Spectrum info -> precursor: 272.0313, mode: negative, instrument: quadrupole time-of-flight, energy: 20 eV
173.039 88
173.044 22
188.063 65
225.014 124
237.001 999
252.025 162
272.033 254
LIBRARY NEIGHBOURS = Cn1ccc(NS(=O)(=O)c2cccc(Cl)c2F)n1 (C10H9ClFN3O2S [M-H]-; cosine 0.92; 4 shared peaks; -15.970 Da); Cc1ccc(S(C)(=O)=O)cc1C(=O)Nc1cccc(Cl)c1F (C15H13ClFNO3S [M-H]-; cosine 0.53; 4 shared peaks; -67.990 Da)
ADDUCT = [M-H]-
FORMULA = C10H9F2N3O2S
RDBE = 7
SMILES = S(=O)(=O)(Nc1ccn(C)n1)c1ccc(F)cc1F
NAME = 2,4-difluoro-N-(1-methyl-1H-pyrazol-3-yl)benzene-1-sulfonamide
